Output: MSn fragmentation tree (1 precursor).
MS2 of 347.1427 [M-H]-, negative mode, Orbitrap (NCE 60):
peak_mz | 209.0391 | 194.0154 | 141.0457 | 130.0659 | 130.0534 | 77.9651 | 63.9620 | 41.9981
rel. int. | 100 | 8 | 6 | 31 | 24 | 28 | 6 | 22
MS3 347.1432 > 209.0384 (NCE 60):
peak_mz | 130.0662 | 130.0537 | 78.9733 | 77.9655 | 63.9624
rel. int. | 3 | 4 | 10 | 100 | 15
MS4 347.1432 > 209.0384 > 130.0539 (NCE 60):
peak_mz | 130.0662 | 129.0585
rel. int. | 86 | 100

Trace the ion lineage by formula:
C18H23N2O3S- -(C9H14O)-> C9H9N2O2S-
Best-fit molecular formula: C18H24N2O3S. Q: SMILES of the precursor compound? Cn1cc(S(=O)(=O)NC(=O)CCCC2CCCC2)c2ccccc21.
